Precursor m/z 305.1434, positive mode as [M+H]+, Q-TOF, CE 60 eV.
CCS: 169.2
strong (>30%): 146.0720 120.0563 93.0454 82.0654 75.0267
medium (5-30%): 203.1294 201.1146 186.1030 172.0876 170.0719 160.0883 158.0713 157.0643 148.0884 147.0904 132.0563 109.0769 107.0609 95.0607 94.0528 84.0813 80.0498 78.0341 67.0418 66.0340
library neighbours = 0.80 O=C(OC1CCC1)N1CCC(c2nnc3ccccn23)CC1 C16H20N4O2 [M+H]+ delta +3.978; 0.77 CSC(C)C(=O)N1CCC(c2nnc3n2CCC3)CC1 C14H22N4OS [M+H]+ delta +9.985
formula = C15H20N4OS
groups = amide; thioether; pyridine; piperidine
smiles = CSC(C)C(=O)N1CCC(c2nnc3ccccn23)CC1
name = 2-(methylsulfanyl)-1-(4-{[1,2,4]triazolo[4,3-a]pyridin-3-yl}piperidin-1-yl)propan-1-one
